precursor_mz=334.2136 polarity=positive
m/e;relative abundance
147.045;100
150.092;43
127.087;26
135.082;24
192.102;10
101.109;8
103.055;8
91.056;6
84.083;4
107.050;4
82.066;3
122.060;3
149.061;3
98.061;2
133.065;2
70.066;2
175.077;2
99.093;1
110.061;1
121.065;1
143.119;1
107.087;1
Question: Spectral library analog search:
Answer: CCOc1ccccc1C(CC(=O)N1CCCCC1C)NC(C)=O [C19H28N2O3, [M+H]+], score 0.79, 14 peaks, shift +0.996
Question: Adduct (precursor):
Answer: [M+H]+
Question: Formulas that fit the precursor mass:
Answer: C15H28FN3O4 (-0.2 ppm), C18H27N3O3 (+3.2 ppm), C16H29F2N3S (+3.9 ppm), C13H25F2N7O (-7.6 ppm), C18H30ClF2N (+8.5 ppm); 18 CHNOPSFCl formulas within 10 ppm
Question: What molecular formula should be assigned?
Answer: C18H27N3O3
Question: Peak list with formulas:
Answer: 192.102 C11H14NO2+, 150.092 C9H12NO+, 147.045 C9H7O2+, 135.082 C9H11O+, 127.087 C6H11N2O+
Question: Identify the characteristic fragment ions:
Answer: 91.056 = benzyl/tropylium
Question: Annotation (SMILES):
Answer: CCOc1ccccc1C(CC(=O)N1CCC(CN)C1)NC(C)=O
Question: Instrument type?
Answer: Bruker timsTOF Pro 2
Question: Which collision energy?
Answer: 40 eV
Question: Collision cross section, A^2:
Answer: 181.8
